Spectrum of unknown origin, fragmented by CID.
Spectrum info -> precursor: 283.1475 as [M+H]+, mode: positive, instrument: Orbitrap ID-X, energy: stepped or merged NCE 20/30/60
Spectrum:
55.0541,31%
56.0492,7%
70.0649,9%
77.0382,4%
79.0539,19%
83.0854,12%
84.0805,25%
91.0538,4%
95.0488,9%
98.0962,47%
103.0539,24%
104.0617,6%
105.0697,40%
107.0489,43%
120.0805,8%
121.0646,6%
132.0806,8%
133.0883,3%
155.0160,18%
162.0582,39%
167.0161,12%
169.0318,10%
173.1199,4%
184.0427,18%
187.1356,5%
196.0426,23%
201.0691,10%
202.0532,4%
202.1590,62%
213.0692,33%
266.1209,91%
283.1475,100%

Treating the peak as [M+H]+ leaves a neutral of 283.1475 - 1.0073 = 282.1402 Da.
11 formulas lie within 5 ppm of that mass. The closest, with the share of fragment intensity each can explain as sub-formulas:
C14H22N2O2S +0.1 ppm, 99%
C12H16F2N6 -0.8 ppm, 80%
C7H22N8S2 -2.3 ppm, 35%
C11H23FN2O3S -4.0 ppm, 27%
C9H17F3N6O -4.9 ppm, 34%
Fragment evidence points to C14H22N2O2S; deviation +0.1 ppm, 5 rings plus double bonds.
The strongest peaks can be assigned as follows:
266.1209 C14H20NO2S+, loss of ammonia (H3N)
213.0692 C9H13N2O2S+, loss of C5H10
162.0582 C6H12NO2S+, loss of C8H11N
105.0697 C8H9+, loss of C6H14N2O2S
98.0962 C6H12N+, loss of C8H11NO2S
84.0805 C5H10N+, loss of C9H13NO2S; tetrahydropyridinium (piperidine type)
55.0541 C4H7+, loss of C10H16N2O2S
Each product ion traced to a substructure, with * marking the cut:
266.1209 *CCc1ccc(S(=O)(=O)N2CCCCC2C)cc1
213.0692 *CN(*)S(=O)(=O)c1ccc(CCN)cc1
162.0582 *S(=O)(=O)N1CCCCC1C
105.0697 *CCc1ccc(*)cc1
Confirmed: CC1CCCCN1S(=O)(=O)c1ccc(CCN)cc1 (C14H22N2O2S).
